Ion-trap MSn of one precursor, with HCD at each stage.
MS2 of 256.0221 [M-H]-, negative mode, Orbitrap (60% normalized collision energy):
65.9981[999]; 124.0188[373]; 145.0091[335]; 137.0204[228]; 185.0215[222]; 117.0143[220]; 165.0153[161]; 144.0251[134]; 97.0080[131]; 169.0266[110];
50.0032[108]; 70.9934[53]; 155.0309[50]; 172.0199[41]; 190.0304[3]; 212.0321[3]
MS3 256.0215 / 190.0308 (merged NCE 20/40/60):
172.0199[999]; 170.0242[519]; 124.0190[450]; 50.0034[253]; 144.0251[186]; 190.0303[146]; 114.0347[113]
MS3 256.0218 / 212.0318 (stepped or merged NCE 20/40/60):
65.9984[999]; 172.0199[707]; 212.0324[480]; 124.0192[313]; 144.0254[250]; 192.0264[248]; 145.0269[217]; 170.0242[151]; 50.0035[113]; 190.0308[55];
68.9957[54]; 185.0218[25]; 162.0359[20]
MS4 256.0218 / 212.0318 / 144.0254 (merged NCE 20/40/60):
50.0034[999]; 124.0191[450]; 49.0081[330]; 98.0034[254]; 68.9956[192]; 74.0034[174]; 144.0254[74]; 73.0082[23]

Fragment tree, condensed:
C11H5F3NO3-, minus CF2O gives C10H5FNO2-
C11H5F3NO3-, minus CO2 gives C10H5F3NO-
1. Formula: C11H6F3NO3
2. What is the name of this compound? 5-[2-(trifluoromethyl)phenyl]-1,2-oxazole-4-carboxylic acid
3. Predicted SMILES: O=C(O)c1cnoc1-c1ccccc1C(F)(F)F
